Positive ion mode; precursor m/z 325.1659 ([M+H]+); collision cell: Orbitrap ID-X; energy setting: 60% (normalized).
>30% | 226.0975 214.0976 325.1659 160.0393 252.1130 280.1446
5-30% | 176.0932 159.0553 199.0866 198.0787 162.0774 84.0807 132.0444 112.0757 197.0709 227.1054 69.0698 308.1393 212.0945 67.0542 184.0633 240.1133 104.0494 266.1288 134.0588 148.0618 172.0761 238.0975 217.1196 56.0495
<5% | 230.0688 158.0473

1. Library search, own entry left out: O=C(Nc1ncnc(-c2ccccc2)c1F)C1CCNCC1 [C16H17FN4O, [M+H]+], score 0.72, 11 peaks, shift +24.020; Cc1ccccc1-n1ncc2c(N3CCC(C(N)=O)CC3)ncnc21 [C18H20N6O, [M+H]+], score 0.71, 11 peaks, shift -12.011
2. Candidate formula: C18H20N4O2
3. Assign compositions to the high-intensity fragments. 252.1130 C15H14N3O+, 226.0975 C13H12N3O+, 214.0976 C12H12N3O+
4. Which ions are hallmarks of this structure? 84.0807 = tetrahydropyridinium (piperidine type)
5. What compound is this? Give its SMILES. CCc1nc(N2CCC(C(N)=O)CC2)c2oc3ccccc3c2n1
